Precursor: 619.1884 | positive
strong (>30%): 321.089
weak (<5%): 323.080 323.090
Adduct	[2M+Na]+
Neutral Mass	298.0987
Formula	C13H18N2O4S
Precursor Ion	C26H36N4NaO8S2+
Instrument	Bruker timsTOF Pro 2
Collision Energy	40 eV
Ccs	238.9
